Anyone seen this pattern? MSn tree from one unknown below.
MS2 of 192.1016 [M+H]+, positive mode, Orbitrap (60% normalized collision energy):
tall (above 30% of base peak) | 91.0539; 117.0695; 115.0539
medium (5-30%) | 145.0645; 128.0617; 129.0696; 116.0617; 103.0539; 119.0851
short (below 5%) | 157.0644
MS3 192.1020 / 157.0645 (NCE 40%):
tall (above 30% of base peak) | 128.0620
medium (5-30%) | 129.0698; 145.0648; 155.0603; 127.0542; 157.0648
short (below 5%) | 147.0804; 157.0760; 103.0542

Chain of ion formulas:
C11H14NO2+, minus H5NO gives C11H9O+
1. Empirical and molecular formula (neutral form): C11H13NO2
2. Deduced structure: O=C(O)c1ccc2c(c1)CCNCC2
